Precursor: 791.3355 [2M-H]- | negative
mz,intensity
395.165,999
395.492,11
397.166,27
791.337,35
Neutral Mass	396.1719
Formula	C19H28N2O5S
Precursor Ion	C38H55N4O10S2-
Instrument	Bruker timsTOF Pro 2
Collision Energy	20 eV
Ccs	270.0
